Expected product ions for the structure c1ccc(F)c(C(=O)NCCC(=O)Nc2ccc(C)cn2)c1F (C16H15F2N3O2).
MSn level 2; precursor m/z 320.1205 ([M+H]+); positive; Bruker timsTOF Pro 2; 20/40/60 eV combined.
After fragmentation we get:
- large (> 30 %): 163.087 141.015 [C7H3F2O+] 109.076 [C6H9N2+] 92.050 [C6H6N+]
- medium (5–30 %): 320.121 [C16H16F2N3O2+] 212.053 [C10H8F2NO2+] 158.042 [C7H6F2NO+] 145.077 [C9H9N2+]
Ion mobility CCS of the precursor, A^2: 170.5
